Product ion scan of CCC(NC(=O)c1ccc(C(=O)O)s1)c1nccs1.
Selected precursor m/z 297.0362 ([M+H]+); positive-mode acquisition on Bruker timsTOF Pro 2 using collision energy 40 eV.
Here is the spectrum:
86.006 (3%) [C3H4NS+]
98.006 (28%) [C4H4NS+]
110.990 (10%) [C5H3OS+]
126.037 (100%) [C6H8NS+]
154.981 (55%) [C6H3O3S+]
CCS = 166.3
